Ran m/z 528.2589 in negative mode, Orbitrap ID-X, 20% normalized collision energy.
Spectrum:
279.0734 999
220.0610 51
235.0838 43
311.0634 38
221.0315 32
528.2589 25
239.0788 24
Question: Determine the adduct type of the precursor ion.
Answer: [M-H]-
Question: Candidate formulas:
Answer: C29H39NO8 (-2.6 ppm), C32H42Cl2FN (-3.1 ppm), C27H39ClF3N3O2 (-4.0 ppm); 109 CHNOPSFCl formulas within 5 ppm
Question: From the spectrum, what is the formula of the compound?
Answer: C29H39NO8
Question: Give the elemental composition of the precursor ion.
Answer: C29H38NO8-
Question: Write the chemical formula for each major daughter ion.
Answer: 311.0634 C13H13NO8-; 279.0734 C13H13NO6-; 220.0610 C11H10NO4-
Question: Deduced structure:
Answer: C(C)(C)=CCCC(C)=CCCC(C)=CCOc1c(OC)cc2c(c1O)CN(C(CCC(=O)O)C(=O)O)C2=O
